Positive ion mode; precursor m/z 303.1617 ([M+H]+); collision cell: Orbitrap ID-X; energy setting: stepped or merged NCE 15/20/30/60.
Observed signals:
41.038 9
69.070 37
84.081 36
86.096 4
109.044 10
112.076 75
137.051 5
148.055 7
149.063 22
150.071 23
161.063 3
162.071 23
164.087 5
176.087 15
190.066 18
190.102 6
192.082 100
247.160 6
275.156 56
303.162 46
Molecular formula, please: C16H19FN4O. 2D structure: Cc1c(F)cccc1-n1nnc(C(=O)N2CCCCC2)c1C. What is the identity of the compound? (1-(3-fluoro-2-methylphenyl)-5-methyl-1H-1,2,3-triazol-4-yl)(piperidin-1-yl)methanone.
